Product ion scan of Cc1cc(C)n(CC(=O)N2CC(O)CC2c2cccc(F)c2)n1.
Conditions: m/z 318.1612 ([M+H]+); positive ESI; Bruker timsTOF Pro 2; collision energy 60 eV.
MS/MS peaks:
Intense (> 30 %): 109.077 [C6H9N2+]
Moderate (5–30 %): 68.050 [C4H6N+]	79.055 [C6H7+]	80.050 [C5H6N+]	82.066 [C5H8N+]	97.076 [C5H9N2+]	109.045 [C7H6F+]	146.053 [C10H7F+]
Faint (≤ 5 %): 77.039 [C6H5+]	81.070	92.050 [C6H6N+]	127.055	133.045 [C9H6F+]	159.061
